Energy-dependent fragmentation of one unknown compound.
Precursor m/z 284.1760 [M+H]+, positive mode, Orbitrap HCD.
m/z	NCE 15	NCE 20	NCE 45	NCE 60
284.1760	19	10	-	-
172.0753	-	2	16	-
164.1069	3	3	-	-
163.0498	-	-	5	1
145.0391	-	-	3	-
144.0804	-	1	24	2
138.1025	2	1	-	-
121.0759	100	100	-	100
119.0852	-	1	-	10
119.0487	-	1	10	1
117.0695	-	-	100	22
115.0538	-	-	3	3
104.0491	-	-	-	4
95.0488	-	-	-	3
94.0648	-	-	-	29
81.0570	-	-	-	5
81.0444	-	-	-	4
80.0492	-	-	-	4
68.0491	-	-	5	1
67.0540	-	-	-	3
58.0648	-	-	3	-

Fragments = 172.0753 C11H10NO+, 144.0804 C10H10N+, 121.0759 C7H9N2+, 117.0695 C9H9+, 94.0648 C6H8N+
Formula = C17H21N3O
Smiles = CCc1cccc(CC(=O)NC2CCCc3cn[nH]c32)c1
